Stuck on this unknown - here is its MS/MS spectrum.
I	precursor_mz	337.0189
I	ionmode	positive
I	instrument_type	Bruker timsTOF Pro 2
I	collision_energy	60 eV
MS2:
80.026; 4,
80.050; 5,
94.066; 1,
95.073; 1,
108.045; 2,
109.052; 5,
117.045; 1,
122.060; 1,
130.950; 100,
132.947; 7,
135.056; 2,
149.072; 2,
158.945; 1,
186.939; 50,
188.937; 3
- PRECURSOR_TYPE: [M+H]+
- Molecular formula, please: C14H13BrN2O3
- Structure, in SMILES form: Cc1ccc2c(n1)OCCN2C(=O)c1cc(C)c(Br)o1
